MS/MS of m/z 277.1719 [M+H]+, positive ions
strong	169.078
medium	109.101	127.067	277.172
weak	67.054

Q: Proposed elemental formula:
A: C16H21FN2O
Q: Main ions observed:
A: 169.078 C8H10FN2O+, 127.067 C6H8FN2+, 109.101 C8H13+
Q: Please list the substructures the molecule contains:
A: amide; aniline nitrogen; benzene ring; aryl fluoride
Q: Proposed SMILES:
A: CC(=O)Nc1cc(NC2CCC3CCCC32)ccc1F
Q: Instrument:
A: Bruker timsTOF Pro 2
Q: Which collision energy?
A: 20 eV
Q: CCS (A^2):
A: 167.9
